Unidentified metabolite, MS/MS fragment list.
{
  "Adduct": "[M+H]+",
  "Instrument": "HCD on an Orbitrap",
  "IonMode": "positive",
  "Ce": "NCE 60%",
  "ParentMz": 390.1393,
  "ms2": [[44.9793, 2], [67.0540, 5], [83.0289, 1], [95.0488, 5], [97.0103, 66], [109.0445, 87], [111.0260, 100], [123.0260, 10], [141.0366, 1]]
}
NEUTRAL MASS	389.1322
PRECURSOR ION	C18H21FN5O2S+
FRAGMENTS	123.0260 C7H7S+, 111.0260 C6H7S+, 109.0445 C7H6F+, 97.0103 C5H5S+
DIAGNOSTIC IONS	109.0445 = fluorobenzyl
FORMULA	C18H20FN5O2S
RDBE	11
GROUPS	alcohol; urea; benzene ring; thiophene; aryl fluoride
SMILES	Cc1c(NC(=O)NC(CCO)c2cccs2)nnn1Cc1ccccc1F
